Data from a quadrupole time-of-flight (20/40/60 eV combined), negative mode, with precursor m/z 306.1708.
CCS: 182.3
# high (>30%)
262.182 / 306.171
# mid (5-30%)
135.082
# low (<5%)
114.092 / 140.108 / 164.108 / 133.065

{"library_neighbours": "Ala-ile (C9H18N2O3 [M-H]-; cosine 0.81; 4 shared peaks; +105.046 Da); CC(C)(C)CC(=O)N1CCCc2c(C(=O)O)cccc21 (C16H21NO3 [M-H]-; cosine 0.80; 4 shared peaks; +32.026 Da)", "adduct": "[M-H]-", "candidate_formulas": "C17H25NO4 (-0.9 ppm), C18H26FNS (+3.5 ppm), C14H26FNO5 (-4.6 ppm), C13H29N3OS2 (+9.3 ppm); 15 CHNOPSFCl formulas within 10 ppm", "formula": "C17H25NO4", "fragments": "262.182 C16H24NO2-, 135.082 C9H11O-, 114.092 C6H12NO-", "rdbe": "6", "groups": "carboxylic acid; amide; piperidine; furan", "smiles": "CC(C)C(C)C(=O)N1CCC(Cc2occc2C(=O)O)CC1"}
